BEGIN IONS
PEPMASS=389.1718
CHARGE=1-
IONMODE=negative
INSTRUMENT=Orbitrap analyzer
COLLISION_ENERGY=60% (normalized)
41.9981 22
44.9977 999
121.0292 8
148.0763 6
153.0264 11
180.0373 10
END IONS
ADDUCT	[M+HCOO]-
FORMULA	C19H24N2O4
PRECURSOR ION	C20H25N2O6-
RDBE	9
SMILES	O(C)c1cccc(C(O)CNC(=O)NC(C)c2cccc(OC)c2)c1
